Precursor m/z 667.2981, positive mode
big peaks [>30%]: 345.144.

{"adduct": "[2M+Na]+", "formula": "C17H18N6O", "fragments": "345.144 C17H18N6NaO+", "instrument": "Bruker timsTOF Pro 2", "collision_energy": "20 eV", "ccs": "252.4"}
